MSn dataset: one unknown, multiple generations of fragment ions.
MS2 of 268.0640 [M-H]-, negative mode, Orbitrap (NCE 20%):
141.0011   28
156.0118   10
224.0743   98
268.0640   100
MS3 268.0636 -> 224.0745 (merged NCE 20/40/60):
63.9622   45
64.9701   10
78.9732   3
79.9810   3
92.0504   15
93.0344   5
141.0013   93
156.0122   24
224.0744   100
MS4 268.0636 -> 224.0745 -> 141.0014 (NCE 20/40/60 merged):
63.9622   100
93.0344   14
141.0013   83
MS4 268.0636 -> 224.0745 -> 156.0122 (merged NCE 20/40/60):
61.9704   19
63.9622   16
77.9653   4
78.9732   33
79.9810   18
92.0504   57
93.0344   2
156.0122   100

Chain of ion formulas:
C12H14NO4S- -(CO2)-> C11H14NO2S- -(C5H9N)-> C6H5O2S-
C12H14NO4S- -(CO2)-> C11H14NO2S- -(C5H8)-> C6H6NO2S-
State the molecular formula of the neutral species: C12H15NO4S
Structure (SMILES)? O=C(O)C1CCN(S(=O)(=O)c2ccccc2)CC1
